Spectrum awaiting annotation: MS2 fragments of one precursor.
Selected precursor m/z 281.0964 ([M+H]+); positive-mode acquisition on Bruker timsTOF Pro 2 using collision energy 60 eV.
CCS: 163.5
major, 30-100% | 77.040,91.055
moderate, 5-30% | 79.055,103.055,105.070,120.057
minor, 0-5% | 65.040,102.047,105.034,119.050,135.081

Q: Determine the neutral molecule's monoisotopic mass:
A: 280.0882
Q: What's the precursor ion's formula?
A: C13H17N2O3S+
Q: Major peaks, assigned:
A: 120.057 C8H8O+; 119.050 C8H7O+; 105.070 C8H9+; 103.055 C8H7+; 91.055 C7H7+; 77.040 C6H5+
Q: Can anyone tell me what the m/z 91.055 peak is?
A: C7H7+
Q: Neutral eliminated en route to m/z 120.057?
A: C5H9N2O2S
Q: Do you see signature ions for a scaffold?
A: 77.040 = phenyl
Q: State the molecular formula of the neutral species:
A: C13H16N2O3S
Q: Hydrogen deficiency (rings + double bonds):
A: 7
Q: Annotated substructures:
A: methoxy, benzene ring, imidazole
Q: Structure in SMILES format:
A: COc1cc(S(=O)(=O)n2cnc(C)c2)c(C)cc1C
